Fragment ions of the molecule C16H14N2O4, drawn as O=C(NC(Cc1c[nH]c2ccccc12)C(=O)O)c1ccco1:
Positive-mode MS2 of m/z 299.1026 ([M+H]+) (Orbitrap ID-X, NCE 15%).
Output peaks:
mz,intensity,formula
130.065,21,C9H8N+
136.039,6,C7H6NO2+
144.044,2,
182.045,2,C8H8NO4+
188.070,18,C11H10NO2+
210.091,3,
253.097,100,C15H13N2O2+
281.092,7,C16H13N2O3+
299.102,8,C16H15N2O4+
